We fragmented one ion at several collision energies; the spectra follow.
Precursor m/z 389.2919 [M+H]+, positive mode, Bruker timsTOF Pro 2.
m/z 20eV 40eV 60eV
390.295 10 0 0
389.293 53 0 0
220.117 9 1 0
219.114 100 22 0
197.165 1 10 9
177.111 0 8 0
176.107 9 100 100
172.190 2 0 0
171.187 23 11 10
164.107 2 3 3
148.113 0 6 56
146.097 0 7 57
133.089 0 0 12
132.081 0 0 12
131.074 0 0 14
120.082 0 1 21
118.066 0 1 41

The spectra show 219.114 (C12H15N2O2+) as the strongest signal at low energy, with 176.107 (C11H14NO+) taking its place at high energy.
1. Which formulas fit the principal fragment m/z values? 219.114 C12H15N2O2+, 176.107 C11H14NO+, 171.187 C10H23N2+, 148.113 C10H14N+, 146.097 C10H12N+, 133.089 C9H11N+, 132.081 C9H10N+, 131.074 C9H9N+
2. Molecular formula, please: C22H36N4O2
3. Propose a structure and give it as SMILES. CC(C)(C)CCN1CCN(C(=O)NCc2ccccc2N2CCOCC2)CC1
4. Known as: 4-(3,3-dimethylbutyl)-N-{[2-(morpholin-4-yl)phenyl]methyl}piperazine-1-carboxamide
